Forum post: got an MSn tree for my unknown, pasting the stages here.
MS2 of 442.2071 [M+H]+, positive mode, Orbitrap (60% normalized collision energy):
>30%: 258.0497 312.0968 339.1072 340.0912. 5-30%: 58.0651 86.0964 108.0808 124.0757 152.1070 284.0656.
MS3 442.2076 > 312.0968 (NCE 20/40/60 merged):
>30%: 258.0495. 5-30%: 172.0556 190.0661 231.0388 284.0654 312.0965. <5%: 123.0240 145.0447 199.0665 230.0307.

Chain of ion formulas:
C23H29FN5OS+ -(C6H14N2O)-> C17H15FN3S+
Q: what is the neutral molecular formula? C23H28FN5OS. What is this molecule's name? N-[3-(DIMETHYLAMINO)PROPYL]-1-[5-(2-FLUOROPHENYL)-[1,3]THIAZOLO[5,4-B]PYRIDIN-2-YL]PIPERIDINE-4-CARBOXAMIDE. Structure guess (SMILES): CN(C)CCCNC(=O)C1CCN(c2nc3ccc(-c4ccccc4F)nc3s2)CC1.
